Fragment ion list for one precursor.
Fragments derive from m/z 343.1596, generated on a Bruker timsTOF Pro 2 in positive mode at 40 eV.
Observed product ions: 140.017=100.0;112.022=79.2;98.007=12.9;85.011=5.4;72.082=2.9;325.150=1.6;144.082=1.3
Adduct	[M+H]+
Formula	C18H22N4OS
Groups	amide, tertiary amine, benzene ring, indole, thiazole
Smiles	c12ccc(NC(=O)CCc3cscn3)cc1n(CCN(C)C)cc2
